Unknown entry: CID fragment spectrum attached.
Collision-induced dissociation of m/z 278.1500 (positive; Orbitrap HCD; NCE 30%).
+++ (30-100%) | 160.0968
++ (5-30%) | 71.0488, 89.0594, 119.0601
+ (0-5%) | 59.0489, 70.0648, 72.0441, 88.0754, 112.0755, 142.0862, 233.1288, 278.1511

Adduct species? [M+H]+. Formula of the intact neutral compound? C14H19N3O3. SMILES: CC(O)C(=O)NC(C)(CO)Cn1cnc2ccccc21.
